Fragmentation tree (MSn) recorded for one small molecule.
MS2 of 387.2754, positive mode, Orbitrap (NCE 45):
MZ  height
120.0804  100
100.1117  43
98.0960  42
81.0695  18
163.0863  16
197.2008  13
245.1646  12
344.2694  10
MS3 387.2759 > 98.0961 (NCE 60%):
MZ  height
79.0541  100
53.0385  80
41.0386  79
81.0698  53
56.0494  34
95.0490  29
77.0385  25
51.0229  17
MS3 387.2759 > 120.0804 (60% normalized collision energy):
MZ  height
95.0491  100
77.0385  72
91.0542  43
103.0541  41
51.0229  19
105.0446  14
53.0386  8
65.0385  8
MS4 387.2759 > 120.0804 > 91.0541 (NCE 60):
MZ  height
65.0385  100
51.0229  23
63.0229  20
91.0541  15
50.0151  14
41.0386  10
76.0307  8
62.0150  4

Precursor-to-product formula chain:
C22H35N4O2+ -(C16H23N3O2)-> C6H12N+
C22H35N4O2+ -(C14H25N3O2)-> C8H10N+ -(CH3N)-> C7H7+
- By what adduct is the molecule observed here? [M+H]+
- What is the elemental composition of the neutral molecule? C22H34N4O2
- In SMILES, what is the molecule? CC1CCN(C2CCC(NC(=O)C(Cc3ccccc3)NC(N)=O)CC2)CC1
